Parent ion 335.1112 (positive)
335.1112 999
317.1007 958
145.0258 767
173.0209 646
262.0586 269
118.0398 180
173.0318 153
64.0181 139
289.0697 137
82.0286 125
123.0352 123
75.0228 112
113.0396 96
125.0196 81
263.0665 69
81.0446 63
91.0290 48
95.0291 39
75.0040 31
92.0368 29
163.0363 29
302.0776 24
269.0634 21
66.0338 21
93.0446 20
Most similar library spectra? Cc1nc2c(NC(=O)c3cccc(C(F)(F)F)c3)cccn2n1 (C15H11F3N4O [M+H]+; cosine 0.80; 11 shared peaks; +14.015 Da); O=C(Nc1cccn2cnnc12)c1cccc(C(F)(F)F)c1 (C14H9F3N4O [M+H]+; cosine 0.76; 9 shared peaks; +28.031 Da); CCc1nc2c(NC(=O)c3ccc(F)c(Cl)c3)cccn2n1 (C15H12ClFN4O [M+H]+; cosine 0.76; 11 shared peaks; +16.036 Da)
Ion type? [M+H]+
What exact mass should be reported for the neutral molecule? 334.1041
Candidate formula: C16H13F3N4O
Peak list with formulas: 317.1007 C16H12F3N4+; 289.0697 C14H8F3N4+; 173.0209 C8H4F3O+; 145.0258 C7H4F3+; 125.0196 C7H3F2+; 118.0398 C6H4N3+; 75.0228 C6H3+
Losses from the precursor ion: H2O (water) to 317.1007
rdbe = 11
Annotated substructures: amide, benzene ring, pyridine, trifluoromethyl
Common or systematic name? N-{2-ETHYL-[1,2,4]TRIAZOLO[1,5-A]PYRIDIN-8-YL}-4-(TRIFLUOROMETHYL)BENZAMIDE
Annotation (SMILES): CCc1nc2c(NC(=O)c3ccc(C(F)(F)F)cc3)cccn2n1
Instrument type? Orbitrap ID-X, MSn scans merged into one pseudo-MS2
Energy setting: NCE 20/30/40/60 merged
